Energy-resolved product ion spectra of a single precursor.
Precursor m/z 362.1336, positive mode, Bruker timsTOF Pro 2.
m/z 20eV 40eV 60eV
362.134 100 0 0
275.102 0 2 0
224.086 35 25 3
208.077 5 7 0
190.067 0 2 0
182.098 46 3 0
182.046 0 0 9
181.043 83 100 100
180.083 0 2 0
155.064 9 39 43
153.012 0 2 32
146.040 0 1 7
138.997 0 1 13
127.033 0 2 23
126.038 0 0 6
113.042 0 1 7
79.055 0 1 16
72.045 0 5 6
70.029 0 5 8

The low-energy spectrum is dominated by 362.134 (C18H21FN3O2S+), the high-energy spectrum by 181.043 (C8H9N2OS+).
1. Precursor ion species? [M+H]+
2. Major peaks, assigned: 224.086 C10H14N3OS+; 182.098 C10H13FNO+; 181.043 C8H9N2OS+; 155.064 C7H11N2S+; 153.012 C6H5N2OS+; 127.033 C5H7N2S+
3. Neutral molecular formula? C18H20FN3O2S
4. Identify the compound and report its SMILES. C1CN(C(=O)Nc2nc3c(s2)CCCC3)C(c2ccc(F)cc2)CO1
